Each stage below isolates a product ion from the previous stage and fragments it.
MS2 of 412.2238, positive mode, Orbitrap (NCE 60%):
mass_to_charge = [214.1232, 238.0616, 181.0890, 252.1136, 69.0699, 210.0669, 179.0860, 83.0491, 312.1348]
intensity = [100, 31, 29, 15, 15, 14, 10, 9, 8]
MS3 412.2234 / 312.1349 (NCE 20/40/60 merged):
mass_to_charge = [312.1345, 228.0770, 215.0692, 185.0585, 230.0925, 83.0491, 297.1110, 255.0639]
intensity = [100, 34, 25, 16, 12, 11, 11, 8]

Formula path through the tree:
C23H30N3O4+, minus C6H12O gives C17H18N3O3+
{"adduct": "[M+H]+", "formula": "C23H29N3O4", "smiles": "C=CC(C)(C)C12C=C(OC)C(=O)N3C(C(C)C)C(=O)NC31N(OC)c1ccccc12"}
